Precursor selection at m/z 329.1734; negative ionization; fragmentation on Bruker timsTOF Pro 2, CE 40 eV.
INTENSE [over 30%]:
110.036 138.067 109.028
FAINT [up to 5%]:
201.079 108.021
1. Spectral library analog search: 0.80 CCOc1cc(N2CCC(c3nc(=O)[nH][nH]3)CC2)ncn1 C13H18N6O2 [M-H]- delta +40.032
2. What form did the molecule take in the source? [M-H]-
3. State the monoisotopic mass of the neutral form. 330.1804
4. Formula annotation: C16H22N6O2
5. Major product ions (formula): 201.079 C10H9N4O-, 138.067 C6H8N3O-, 110.036 C4H4N3O-
6. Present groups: lactam; pyrazole; pyrimidine
7. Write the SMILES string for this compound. N1(C)C(=O)CC(Nc2cc(OCC)ncn2)C1c1cnn(C)c1C
